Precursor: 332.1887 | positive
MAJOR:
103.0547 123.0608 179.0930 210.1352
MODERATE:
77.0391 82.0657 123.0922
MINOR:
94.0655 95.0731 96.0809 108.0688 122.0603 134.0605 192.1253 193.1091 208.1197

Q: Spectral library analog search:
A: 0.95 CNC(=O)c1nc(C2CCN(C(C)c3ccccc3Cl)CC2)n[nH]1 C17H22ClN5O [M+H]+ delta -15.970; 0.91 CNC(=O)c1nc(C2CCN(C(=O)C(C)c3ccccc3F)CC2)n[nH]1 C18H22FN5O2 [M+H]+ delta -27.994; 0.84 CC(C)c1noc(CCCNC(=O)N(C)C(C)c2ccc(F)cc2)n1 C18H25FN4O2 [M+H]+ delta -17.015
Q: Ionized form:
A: [M+H]+
Q: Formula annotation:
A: C17H22FN5O
Q: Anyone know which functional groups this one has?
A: amide; tertiary amine; benzene ring; piperidine; aryl fluoride
Q: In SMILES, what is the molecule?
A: CNC(=O)c1nc(C2CCN(C(C)c3ccccc3F)CC2)n[nH]1
Q: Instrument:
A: Bruker timsTOF Pro 2
Q: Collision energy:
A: 40 eV
Q: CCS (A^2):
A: 177.5
